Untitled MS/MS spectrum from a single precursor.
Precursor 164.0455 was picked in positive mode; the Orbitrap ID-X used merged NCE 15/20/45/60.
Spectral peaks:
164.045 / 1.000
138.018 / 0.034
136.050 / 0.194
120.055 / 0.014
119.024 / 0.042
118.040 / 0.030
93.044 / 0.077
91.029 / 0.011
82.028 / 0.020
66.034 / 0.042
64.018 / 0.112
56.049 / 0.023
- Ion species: [M+H]+
- Proposed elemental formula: C7H5N3O2
- Which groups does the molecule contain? carboxylic acid, pyridine
- Annotation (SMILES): O=C(O)c1ccc2nncn2c1
